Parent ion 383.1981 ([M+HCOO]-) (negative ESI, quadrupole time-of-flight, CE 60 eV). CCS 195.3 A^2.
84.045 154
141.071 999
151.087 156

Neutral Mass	338.1994
Formula	C21H26N2O2
Fragments	151.087 C8H11N2O-, 141.071 C11H9-, 84.045 C4H6NO-
Smiles	CC(Cc1ccc2ccccc2c1)NC(=O)CCCNC(=O)C1CC1
